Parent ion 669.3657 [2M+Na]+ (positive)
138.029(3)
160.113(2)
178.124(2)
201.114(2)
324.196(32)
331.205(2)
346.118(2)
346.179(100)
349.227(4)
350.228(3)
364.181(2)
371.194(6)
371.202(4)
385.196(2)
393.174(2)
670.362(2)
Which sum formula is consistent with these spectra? C21H25NO2. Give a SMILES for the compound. Cc1ccc(C)c(CC(=O)N2CCC(CO)(c3ccccc3)C2)c1. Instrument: Bruker timsTOF Pro 2. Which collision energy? stepped 20/40/60 eV. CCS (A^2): 254.2.
